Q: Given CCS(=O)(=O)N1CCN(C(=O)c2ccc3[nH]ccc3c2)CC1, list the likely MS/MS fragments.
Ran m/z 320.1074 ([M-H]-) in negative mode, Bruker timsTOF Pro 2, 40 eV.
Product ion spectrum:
strong (>30%): 226.0990 [C13H12N3O-]
medium (5-30%): 171.0560 [C10H7N2O-] 184.0639 [C11H8N2O-] 320.1081 [C15H18N3O3S-]
weak (<5%): 115.0421 177.0698 [C6H13N2O2S-] 183.0562 [C11H7N2O-] 228.1141 [C13H14N3O-]
